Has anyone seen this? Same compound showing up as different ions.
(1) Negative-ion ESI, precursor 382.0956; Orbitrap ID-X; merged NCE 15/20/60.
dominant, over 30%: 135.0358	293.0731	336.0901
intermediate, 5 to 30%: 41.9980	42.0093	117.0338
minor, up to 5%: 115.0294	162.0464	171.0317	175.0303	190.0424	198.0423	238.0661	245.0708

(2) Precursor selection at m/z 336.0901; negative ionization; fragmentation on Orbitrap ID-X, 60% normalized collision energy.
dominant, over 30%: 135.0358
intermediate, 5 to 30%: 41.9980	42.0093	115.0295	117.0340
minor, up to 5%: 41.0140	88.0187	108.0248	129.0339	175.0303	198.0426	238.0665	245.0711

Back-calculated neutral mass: 337.0974 from 382.0956 as [M+HCOO]-, 337.0974 from 336.0901 as [M-H]-.
formula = C17H12FN5O2
fragments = from the [M-H]- precursor, 198.0426 C9H4N5O-; 117.0340 C8H5O-; 41.9980 CNO-
smiles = O=C(NCc1nnnn1-c1ccc(F)cc1)c1cc2ccccc2o1
